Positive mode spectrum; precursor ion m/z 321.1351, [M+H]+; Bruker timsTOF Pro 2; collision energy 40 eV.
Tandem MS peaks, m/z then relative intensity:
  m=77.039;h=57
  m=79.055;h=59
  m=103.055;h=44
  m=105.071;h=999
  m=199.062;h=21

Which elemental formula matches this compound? C18H16N4O2
What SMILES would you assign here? Cc1ccc(Cn2cccc(NC(=O)c3cnccn3)c2=O)cc1
Library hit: N-{1-[(4-methylphenyl)methyl]-2-oxo-1,2-dihydropyridin-3-yl}pyrazine-2-carboxamide
